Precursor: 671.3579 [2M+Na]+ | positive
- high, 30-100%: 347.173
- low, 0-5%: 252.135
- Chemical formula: C20H24N2O2
- Instrument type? Bruker timsTOF Pro 2
- Collision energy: 60 eV
- Collision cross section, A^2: 258.8
